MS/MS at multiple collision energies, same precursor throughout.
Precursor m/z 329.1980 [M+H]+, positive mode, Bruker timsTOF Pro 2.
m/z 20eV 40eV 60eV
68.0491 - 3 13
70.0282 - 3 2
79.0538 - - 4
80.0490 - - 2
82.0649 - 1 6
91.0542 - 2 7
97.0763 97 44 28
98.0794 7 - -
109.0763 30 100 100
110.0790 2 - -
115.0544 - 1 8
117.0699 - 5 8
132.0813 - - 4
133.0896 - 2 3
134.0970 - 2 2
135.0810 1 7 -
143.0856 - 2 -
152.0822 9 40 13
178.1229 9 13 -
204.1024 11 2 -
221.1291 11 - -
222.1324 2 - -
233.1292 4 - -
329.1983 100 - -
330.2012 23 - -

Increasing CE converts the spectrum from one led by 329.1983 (C18H25N4O2+) to one led by 109.0763 (C6H9N2+).
Molecular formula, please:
C18H24N4O2
Structure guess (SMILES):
Cc1[nH]nc(C)c1CNC(=O)N1CCOC(C)(c2ccccc2)C1
Which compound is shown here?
N-[(3,5-dimethyl-1H-pyrazol-4-yl)methyl]-2-methyl-2-phenylmorpholine-4-carboxamide
